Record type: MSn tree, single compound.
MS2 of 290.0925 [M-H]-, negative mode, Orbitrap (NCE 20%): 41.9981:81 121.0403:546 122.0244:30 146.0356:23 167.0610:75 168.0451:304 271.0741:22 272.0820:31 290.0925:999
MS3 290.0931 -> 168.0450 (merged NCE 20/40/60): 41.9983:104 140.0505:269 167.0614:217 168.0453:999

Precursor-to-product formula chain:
C17H12N3O2- -(C6H6N2O)-> C11H6NO-
1. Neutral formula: C17H13N3O2
2. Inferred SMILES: O=C(NN=Cc1c(O)ccc2ccccc12)c1ccncc1
